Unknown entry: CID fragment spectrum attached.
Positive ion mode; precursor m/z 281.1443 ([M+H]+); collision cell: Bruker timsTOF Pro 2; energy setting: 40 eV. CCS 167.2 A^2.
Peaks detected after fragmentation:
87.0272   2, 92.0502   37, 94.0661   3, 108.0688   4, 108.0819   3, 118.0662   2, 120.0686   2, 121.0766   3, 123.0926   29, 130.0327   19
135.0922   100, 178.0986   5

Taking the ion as [M+H]+, the neutral mass is 281.1443 - 1.0073 = 280.1370 Da.
Elemental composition C13H20N4OS (+4.4 ppm, RDBE 6), picked from 19 formulas within 10 ppm.
Assigned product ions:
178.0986 C9H12N3O+, loss of C4H9NS
135.0922 C8H11N2+, loss of C5H10N2OS
130.0327 C5H8NOS+, loss of C8H13N3
123.0926 C7H11N2+, loss of C6H10N2OS
108.0688 C6H8N2+, loss of C7H13N2OS
92.0502 C6H6N+, loss of C7H15N3OS
Observed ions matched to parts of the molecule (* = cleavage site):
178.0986 *C(=O)NCc1cccnc1N(C)C
135.0922 *Cc1cccnc1N(C)C
130.0327 *C(=O)N1CCSCC1
123.0926 *c1cccnc1N(C)C
Correct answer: CN(C)c1ncccc1CNC(=O)N1CCSCC1 with formula C13H20N4OS
